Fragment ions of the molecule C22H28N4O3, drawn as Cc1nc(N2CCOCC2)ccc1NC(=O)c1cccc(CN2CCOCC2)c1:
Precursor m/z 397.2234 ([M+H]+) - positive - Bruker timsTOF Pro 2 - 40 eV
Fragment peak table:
{"peaks": [[119.050, 185, "C8H7O+"], [225.103, 55, "C14H13N2O+"], [243.114, 34], [254.129, 278, "C15H16N3O+"], [266.130, 89, "C16H16N3O+"], [267.136, 80], [268.143, 33, "C16H18N3O+"], [280.146, 64, "C17H18N3O+"], [282.125, 127, "C16H16N3O2+"], [282.161, 221, "C17H20N3O+"], [310.156, 999, "C18H20N3O2+"], [397.225, 114, "C22H29N4O3+"]]}
